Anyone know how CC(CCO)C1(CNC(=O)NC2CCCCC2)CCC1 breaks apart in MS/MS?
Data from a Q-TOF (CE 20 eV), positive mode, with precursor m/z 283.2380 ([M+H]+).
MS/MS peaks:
{"data": [[67.055, 0.07], [81.070, 0.42], [95.086, 0.11], [100.113, 0.67], [123.118, 0.64], [143.118, 0.13], [158.155, 1.00], [283.238, 0.55]]}
